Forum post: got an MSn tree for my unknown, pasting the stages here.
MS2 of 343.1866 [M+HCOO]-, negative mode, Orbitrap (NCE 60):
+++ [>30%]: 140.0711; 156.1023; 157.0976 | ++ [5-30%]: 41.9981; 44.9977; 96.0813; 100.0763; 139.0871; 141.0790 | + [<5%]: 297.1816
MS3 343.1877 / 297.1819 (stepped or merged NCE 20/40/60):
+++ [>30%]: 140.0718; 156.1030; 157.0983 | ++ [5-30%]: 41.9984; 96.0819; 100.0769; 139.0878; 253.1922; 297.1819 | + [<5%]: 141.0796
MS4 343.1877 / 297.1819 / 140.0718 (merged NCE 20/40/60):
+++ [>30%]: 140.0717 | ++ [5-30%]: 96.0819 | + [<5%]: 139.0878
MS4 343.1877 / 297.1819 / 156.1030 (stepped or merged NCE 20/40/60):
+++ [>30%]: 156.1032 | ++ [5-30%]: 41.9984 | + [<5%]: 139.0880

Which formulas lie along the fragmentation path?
C16H27N2O6-, minus CH2O2 gives C15H25N2O4-, minus C8H15NO2 gives C7H10NO2-
C16H27N2O6-, minus CH2O2 gives C15H25N2O4-, minus C7H11NO2 gives C8H14NO2-
- Identify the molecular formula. C15H26N2O4
- Annotation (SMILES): CC(C)(C)C(=O)NCC(=O)N1CCC(CCC(=O)O)CC1
